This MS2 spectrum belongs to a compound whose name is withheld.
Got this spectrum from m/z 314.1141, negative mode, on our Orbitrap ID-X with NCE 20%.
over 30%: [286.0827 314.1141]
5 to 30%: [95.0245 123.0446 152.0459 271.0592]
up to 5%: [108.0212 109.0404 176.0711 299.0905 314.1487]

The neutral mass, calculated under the [M-H]- assumption, is 314.1141 + 1.0073 = 315.1214 Da.
Accurate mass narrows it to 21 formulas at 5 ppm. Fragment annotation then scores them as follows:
C14H19F2N3OS -1.0 ppm, 69%
C16H17N3O4 -1.7 ppm, 100%
C8H19ClFN7O3 -2.6 ppm, 61%
C9H17N9O2S -3.9 ppm, 96%
Scoring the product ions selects C16H17N3O4 (mass error -1.7 ppm, RDBE 10).
Diagnostic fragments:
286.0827 C14H12N3O4-, loss of ethylene (C2H4)
271.0592 C13H9N3O4-, loss of C3H7
152.0459 C6H6N3O2-, loss of C10H10O2
123.0446 C7H7O2-, loss of C9H9N3O2
95.0245 C4H3N2O-, loss of C12H13NO3
Structure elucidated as COc1ccc2c(c1)C(NC(=O)c1cnc(OC)nc1)CCO2; its formula is C16H17N3O4.
